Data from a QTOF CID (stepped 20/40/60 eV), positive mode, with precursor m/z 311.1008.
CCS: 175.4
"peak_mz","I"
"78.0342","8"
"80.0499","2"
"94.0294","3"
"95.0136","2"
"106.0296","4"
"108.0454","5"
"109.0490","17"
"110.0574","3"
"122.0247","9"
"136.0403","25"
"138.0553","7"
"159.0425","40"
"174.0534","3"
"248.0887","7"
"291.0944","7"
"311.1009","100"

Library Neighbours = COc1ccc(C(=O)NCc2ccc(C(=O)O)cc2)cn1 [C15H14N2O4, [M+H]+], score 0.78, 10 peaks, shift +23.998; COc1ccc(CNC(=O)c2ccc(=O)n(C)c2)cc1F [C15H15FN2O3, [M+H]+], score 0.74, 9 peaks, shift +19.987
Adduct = [M+H]+
Candidate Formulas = C15H13F3N2O2 (+2.0 ppm), C10H19F4O4P (-7.0 ppm), C11H20Cl2N4O2 (-9.1 ppm), C10H11F5N6 (-9.7 ppm); 60 CHNOPSFCl formulas within 10 ppm
Formula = C15H13F3N2O2
Fragments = 159.0425 C8H6F3+; 138.0553 C7H8NO2+; 136.0403 C7H6NO2+; 122.0247 C6H4NO2+; 78.0342 C5H4N+
Groups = amide; methoxy; benzene ring; pyridine; trifluoromethyl
Smiles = COc1ccc(C(=O)NCc2cccc(C(F)(F)F)c2)cn1
Name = 6-methoxy-N-{[3-(trifluoromethyl)phenyl]methyl}pyridine-3-carboxamide
